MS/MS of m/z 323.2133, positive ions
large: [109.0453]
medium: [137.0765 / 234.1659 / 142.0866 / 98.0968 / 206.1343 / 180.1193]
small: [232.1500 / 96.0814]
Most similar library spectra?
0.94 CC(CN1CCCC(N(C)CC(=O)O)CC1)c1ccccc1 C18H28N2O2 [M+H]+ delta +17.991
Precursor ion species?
[M+H]+
Neutral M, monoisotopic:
322.2057
Possible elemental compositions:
C20H31ClO (-1.0 ppm), C18H27FN2O2 (+1.1 ppm), C10H26N8O4 (-5.2 ppm), C11H24F2N8O (+5.9 ppm), C13H30N4O3S (+6.7 ppm); 16 CHNOPSFCl formulas within 10 ppm
Which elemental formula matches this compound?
C18H27FN2O2
Marker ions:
109.0453 = fluorobenzyl
Structure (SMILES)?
CC(CN1CCCC(N(C)CC(=O)O)CC1)c1ccc(F)cc1
Which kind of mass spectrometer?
Bruker timsTOF Pro 2
Which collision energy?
40 eV
Collision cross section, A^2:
175.1
